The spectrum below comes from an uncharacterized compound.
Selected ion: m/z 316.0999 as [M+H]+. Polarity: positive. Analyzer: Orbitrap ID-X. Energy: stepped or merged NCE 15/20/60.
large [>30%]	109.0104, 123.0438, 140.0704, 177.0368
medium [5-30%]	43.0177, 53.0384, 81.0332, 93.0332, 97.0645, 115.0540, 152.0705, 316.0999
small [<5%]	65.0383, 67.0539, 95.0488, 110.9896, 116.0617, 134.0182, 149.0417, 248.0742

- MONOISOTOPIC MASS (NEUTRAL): 315.0929
- Formula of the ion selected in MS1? C17H18NO3S+
- MS2 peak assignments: 177.0368 C10H9OS+, 140.0704 C7H10NO2+, 123.0438 C7H7O2+
- The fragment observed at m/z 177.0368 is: C10H9OS+
- Which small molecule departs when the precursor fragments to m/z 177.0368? C7H9NO2
- Anyone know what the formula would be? C17H17NO3S
- RDBE: 10
- Which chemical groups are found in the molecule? amide, furan, thiophene
- What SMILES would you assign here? Cc1cc(C(=O)NCC(c2ccsc2)c2ccco2)c(C)o1
